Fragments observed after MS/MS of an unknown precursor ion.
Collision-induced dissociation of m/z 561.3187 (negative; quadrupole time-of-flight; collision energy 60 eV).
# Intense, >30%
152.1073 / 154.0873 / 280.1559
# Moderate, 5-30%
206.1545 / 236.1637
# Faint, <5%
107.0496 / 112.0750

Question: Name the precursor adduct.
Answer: [2M-H]-
Question: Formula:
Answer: C15H23NO4
Question: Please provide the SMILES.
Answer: O=C(O)C1CC12CCN(C(=O)CCC1CCCO1)CC2
Question: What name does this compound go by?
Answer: 6-[3-(oxolan-2-yl)propanoyl]-6-azaspiro[2.5]octane-1-carboxylic acid
